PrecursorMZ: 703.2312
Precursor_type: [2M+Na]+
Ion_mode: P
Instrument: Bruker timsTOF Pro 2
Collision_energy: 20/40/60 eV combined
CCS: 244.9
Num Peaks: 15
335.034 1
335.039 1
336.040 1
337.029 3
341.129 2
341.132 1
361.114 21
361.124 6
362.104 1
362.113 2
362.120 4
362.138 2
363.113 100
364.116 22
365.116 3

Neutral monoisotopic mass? 340.1223. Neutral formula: C19H17FN2O3.
